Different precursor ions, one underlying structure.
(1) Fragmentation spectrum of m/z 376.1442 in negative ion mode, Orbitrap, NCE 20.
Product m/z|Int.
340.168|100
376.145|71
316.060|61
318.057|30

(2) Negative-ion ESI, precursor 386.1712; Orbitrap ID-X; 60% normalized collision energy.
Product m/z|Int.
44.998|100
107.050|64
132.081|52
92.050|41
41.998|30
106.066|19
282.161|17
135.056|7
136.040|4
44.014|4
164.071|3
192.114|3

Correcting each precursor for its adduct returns 341.1748 from 376.1442 as [M+Cl]-; 341.1730 from 386.1712 as [M+HCOO]-.
FORMULA	C19H23N3O3
FRAGMENTS	from the [M+Cl]- precursor, 340.168 C19H22N3O3-
SMILES	N(CCCNC(=O)c1ccc(C)nc1)C(=O)COc1cccc(C)c1
